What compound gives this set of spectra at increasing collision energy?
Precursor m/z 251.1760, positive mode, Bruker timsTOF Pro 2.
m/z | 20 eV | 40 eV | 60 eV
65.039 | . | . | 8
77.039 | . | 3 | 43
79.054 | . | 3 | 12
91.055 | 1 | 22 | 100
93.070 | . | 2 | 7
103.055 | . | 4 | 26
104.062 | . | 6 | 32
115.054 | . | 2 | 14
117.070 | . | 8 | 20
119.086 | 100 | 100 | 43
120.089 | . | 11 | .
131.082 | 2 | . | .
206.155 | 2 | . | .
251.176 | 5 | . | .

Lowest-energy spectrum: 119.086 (C9H11+) on top. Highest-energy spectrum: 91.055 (C7H7+) on top.
ADDUCT	[M+H]+
FRAGMENTS	119.086 C9H11+, 117.070 C9H9+, 115.054 C9H7+, 104.062 C8H8+, 103.055 C8H7+, 91.055 C7H7+, 77.039 C6H5+
FORMULA	C14H22N2O2
SMILES	COCCN(CC(N)=O)Cc1cc(C)ccc1C
NAME	2-{[(2,5-dimethylphenyl)methyl](2-methoxyethyl)amino}acetamide
